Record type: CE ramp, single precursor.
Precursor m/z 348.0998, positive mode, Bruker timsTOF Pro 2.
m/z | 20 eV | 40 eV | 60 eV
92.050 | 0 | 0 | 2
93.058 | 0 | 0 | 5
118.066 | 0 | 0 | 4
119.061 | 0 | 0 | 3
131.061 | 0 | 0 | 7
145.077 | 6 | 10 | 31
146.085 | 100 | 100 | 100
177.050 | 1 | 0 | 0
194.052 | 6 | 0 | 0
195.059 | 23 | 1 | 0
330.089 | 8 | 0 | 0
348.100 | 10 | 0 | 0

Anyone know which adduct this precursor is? [M+H]+. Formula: C14H16F3N3O2S. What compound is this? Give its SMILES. Cc1cccc2nc(CS(=O)C(C)C(=O)NCC(F)(F)F)cn12.
